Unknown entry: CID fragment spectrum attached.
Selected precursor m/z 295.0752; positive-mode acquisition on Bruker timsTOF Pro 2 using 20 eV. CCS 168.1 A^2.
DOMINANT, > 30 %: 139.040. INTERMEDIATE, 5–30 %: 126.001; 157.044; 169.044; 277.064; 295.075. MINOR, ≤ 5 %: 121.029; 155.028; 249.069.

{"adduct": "[M+H]+", "formula": "C13H14N2O4S", "smiles": "Cc1ncsc1C(=O)N(C)Cc1cc(C(=O)O)c(C)o1"}
